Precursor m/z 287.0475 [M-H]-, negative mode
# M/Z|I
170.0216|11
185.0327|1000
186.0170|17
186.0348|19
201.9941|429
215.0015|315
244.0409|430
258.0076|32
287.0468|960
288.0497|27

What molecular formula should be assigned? C12H11F3N2OS. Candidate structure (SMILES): CCC(Sc1ccc(C#N)c(C(F)(F)F)c1)C(N)=O. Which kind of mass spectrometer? Bruker timsTOF Pro 2. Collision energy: 20 eV. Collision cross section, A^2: 169.0.
